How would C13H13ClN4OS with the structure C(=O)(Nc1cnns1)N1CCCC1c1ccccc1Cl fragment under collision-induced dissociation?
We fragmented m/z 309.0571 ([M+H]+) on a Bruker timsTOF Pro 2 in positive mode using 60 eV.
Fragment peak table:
large: [125.016 [C7H6Cl+] 129.070 [C10H9+] 130.078 [C10H10+] 115.055 [C9H7+] 128.062 [C10H8+]]
medium: [127.055 [C10H7+] 180.058 [C10H11ClN+] 165.047 [C10H10Cl+] 89.039 [C7H5+] 137.016 [C8H6Cl+]]
small: [138.012 150.024 [C9H7Cl+] 99.000 127.992 [C3H2N3OS+] 102.047 [C8H6+] 140.027 [C7H7ClN+]]
